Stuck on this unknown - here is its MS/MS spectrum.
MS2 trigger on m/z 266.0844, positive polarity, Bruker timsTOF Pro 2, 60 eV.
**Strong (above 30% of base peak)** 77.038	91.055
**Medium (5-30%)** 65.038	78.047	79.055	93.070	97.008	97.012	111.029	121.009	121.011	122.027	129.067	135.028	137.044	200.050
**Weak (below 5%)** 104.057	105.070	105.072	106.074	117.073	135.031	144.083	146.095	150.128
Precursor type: [M+H]+. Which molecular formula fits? C13H15NO3S. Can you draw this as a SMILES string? Cc1ccccc1SCC(=O)NC1(C(=O)O)CC1.
